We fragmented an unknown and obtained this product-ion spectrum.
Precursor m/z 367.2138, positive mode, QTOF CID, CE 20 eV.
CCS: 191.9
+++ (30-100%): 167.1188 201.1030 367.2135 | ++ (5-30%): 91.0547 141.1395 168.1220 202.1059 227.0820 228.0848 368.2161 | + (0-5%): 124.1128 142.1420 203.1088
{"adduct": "[M+H]+", "formula": "C21H26N4O2", "smiles": "O=C(Nc1cccn(Cc2ccccc2)c1=O)NC1CCN(C2CC2)CC1"}
